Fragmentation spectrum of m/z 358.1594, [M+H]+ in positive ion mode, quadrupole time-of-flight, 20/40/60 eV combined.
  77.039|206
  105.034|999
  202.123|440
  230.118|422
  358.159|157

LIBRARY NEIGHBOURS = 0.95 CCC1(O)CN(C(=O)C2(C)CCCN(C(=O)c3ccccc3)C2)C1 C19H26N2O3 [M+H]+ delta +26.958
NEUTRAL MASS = 357.1511
FORMULA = C19H23N3O2S
PRECURSOR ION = C19H24N3O2S+
FRAGMENTS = 230.118 C14H16NO2+; 202.123 C13H16NO+; 105.034 C7H5O+; 77.039 C6H5+
SMILES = CN(Cc1nccs1)C(=O)C1(C)CCCN(C(=O)c2ccccc2)C1
NAME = 1-benzoyl-N,3-dimethyl-N-[(1,3-thiazol-2-yl)methyl]piperidine-3-carboxamide
